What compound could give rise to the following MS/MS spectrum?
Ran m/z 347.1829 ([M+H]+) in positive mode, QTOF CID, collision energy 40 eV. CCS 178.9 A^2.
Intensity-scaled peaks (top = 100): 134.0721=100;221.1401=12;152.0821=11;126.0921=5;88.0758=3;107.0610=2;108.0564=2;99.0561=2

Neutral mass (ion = [M+H]+): 347.1829 - 1.0073 = 346.1756 Da.
10 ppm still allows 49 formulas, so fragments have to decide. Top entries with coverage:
C16H22N6O3 +0.8 ppm, 100%
C16H30N2O2S2 +2.2 ppm, 100%
C13H23FN6O4 -2.5 ppm, 100%
C15H26N2O7 +4.7 ppm, 100%
Tie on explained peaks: C16H22N6O3 vs C15H26N2O7. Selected C16H22N6O3 at +0.8 ppm, RDBE 9.
Candidate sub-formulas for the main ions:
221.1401 C11H17N4O+, loss of C5H6N2O2
152.0821 C7H10N3O+, loss of C9H13N3O2
134.0721 C7H8N3+, loss of C9H15N3O3
126.0921 C7H12NO+, loss of C9H11N5O2
Taken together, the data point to N-(5-methyl-1,2-oxazol-3-yl)-2-(2-{[(pyridazin-3-yl)amino]methyl}morpholin-4-yl)propanamide (C16H22N6O3; Cc1cc(NC(=O)C(C)N2CCOC(CNc3cccnn3)C2)no1).
